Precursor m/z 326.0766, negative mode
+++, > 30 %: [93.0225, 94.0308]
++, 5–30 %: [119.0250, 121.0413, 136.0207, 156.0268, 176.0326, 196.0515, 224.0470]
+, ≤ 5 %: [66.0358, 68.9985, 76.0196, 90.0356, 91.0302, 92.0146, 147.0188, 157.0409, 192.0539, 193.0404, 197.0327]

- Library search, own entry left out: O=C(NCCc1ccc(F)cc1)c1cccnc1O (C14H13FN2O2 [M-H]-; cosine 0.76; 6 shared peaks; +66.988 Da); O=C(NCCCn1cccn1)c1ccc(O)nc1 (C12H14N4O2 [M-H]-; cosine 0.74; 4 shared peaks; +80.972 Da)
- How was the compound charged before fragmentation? [M-H]-
- Anyone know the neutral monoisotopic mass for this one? 327.0831
- Chemical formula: C14H12F3N3O3
- Annotate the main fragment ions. 224.0470 C12H6N3O2-; 119.0250 C6H3N2O-; 93.0225 C5H3NO-
- Substructures: amide, pyridine, trifluoromethyl
- What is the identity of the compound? 2-hydroxy-N-{[2-(2,2,2-trifluoroethoxy)pyridin-4-yl]methyl}pyridine-3-carboxamide
- Compound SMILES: O=C(NCc1ccnc(OCC(F)(F)F)c1)c1cccnc1O
- MS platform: Bruker timsTOF Pro 2
- Collision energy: 60 eV
- CCS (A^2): 176.5
